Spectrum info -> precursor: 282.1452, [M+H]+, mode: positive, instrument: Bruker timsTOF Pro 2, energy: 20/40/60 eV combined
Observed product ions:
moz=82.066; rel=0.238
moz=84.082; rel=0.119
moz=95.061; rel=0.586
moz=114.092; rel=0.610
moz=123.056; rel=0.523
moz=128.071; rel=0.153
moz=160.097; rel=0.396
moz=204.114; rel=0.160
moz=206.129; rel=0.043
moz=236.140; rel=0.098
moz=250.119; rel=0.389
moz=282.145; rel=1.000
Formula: C13H19N3O4
Name: 2-(methoxymethyl)-1-[2-(1-methyl-1H-pyrazol-5-yl)acetyl]pyrrolidine-2-carboxylic acid
Smiles: COCC1(C(=O)O)CCCN1C(=O)Cc1ccnn1C
